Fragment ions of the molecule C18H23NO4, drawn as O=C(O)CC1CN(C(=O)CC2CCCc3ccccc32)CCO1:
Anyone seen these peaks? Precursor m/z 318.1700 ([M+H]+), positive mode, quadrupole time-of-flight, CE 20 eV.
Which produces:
Strong, over 30%:
318.170 [C18H24NO4+]; 146.081 [C6H12NO3+]; 131.086 [C10H11+]
Medium, 5 to 30%:
128.071 [C6H10NO2+]
Ion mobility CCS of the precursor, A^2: 172.0
